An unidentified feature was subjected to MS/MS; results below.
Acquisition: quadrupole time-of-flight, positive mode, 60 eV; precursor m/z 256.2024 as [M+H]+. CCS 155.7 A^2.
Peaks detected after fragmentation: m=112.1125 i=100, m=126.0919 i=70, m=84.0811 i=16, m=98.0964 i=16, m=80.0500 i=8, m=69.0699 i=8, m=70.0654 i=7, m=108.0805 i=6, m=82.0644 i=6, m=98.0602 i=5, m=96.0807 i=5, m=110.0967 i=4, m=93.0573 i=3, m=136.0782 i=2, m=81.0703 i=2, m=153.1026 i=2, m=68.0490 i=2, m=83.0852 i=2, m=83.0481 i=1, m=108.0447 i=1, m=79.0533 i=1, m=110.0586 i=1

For [M+H]+ the neutral molecule weighs 256.2024 - 1.0073 = 255.1951.
Within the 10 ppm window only C13H25N3O2 is returned (error +1.7 ppm, RDBE 3).
Peak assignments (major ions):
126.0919 C7H12NO+, loss of C6H14N2O
112.1125 C7H14N+, loss of C6H12N2O2
98.0964 C6H12N+, loss of C7H14N2O2
84.0811 C5H10N+, loss of C8H16N2O2; tetrahydropyridinium (piperidine type)
80.0500 C5H6N+, loss of C8H20N2O2
Pieces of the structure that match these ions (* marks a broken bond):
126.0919 *CCN1CCCC(*)(O)C1
112.1125 *CCN1CCCCC1
98.0964 *CN1CCCCC1
84.0811 *N1CCCCC1
This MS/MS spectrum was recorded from NC(=O)C1(O)CCCN(CCN2CCCCC2)C1, which has the formula C13H25N3O2.
